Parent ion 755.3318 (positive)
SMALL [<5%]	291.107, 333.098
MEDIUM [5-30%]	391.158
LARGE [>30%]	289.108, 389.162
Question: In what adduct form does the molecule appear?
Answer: [2M+Na]+
Question: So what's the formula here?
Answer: C19H27ClN2O3
Question: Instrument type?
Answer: Bruker timsTOF Pro 2
Question: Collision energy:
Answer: stepped 20/40/60 eV
Question: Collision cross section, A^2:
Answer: 270.6
